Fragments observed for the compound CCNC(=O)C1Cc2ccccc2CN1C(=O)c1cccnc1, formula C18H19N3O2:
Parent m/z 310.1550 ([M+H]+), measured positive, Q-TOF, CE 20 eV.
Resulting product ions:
mz | Height | label
237.103 | 100.0 | C15H13N2O+
106.029 | 22.1 | C6H4NO+
265.098 | 15.5 | C16H13N2O2+
132.081 | 3.7 | C9H10N+
Collision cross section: 252.9
